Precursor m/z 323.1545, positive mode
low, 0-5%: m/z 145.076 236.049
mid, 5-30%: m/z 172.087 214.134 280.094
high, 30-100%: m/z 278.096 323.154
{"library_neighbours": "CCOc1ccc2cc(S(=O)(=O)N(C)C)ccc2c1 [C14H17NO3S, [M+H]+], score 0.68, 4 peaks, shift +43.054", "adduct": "[M+H]+", "neutral_mass": "322.1463", "formula": "C15H22N4O2S", "neutral_losses": "C2H7N (dimethylamine or ethylamine) to 278.096", "name": "N-{2-[(dimethylamino)methyl]phenyl}-1-(propan-2-yl)-1H-imidazole-4-sulfonamide", "smiles": "n1cn(C(C)C)cc1S(=O)(=O)Nc1ccccc1CN(C)C", "instrument": "Bruker timsTOF Pro 2", "collision_energy": "20 eV", "ccs": "172.1"}
